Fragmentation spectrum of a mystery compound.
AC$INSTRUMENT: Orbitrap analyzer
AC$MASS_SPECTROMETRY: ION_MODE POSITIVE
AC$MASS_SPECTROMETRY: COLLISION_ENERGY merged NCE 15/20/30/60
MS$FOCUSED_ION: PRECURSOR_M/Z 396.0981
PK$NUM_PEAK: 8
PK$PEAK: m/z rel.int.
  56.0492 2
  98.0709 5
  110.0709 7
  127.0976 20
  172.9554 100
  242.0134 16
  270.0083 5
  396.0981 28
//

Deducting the [M+H]+ adduct from the precursor gives 396.0981 - 1.0073 = 395.0908 Da.
Considering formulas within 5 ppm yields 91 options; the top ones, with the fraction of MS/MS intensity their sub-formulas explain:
C13H17ClF3N7S +0.4 ppm, 97%
C12H18FN5O7S -0.7 ppm, 97%
C16H19ClN5O3P -1.5 ppm, 100%
C17H19Cl2N5O2 -1.9 ppm, 100%
C9H18F4N7O2PS -2.1 ppm, 90%
Parsimony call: C17H19Cl2N5O2 (-1.9 ppm, RDBE 10) beats C16H19ClN5O3P, which covers the fragments equally but needs more heteroatom kinds.
Annotated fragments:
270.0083 C12H10Cl2NO2+, loss of C5H10N4
242.0134 C11H10Cl2NO+, loss of C6H10N4O
172.9554 C7H3Cl2O+, loss of C10H17N5O
127.0976 C5H11N4+, loss of C12H9Cl2NO2
110.0709 C5H8N3+, loss of C12H12Cl2N2O2
98.0709 C4H8N3+, loss of C13H12Cl2N2O2
Formula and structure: C17H19Cl2N5O2; Cc1nnc(CNC(=O)C2CCCN2C(=O)c2cc(Cl)ccc2Cl)n1C
